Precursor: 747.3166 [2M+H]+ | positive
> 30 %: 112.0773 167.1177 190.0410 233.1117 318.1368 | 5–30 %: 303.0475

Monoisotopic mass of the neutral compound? 373.1557
Anyone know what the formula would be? C20H24ClN3O2
Which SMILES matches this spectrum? CCC(=O)N1CCCC(c2nc(C3(c4cccc(Cl)c4)CCC3)no2)C1
Which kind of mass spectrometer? Bruker timsTOF Pro 2
Which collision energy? 60 eV
Collision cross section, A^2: 249.9
